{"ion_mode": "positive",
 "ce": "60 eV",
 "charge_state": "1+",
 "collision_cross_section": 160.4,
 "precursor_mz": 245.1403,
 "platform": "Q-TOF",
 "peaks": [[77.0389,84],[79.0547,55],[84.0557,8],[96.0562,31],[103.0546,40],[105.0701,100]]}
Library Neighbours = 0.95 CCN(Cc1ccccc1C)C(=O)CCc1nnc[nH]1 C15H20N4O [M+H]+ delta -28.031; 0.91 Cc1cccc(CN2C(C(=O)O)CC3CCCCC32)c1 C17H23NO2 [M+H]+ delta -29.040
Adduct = [M+H]+
Formula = C13H16N4O
Groups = amide; benzene ring
Smiles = Cc1cccc(CC(=O)NCc2n[nH]c(C)n2)c1
